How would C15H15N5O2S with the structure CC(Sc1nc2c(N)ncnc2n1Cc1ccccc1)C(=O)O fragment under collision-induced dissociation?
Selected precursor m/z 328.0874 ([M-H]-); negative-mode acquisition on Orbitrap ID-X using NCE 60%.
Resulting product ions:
* 165.010 , 100
* 256.065 , 35
* 149.033 , 9
* 65.014 , 8
* 222.077 , 8
* 138.000 , 5
* 90.009 , 5
* 58.995 , 4
* 224.093 , 3
* 132.031 , 3
* 134.046 , 2
* 240.088 , 2
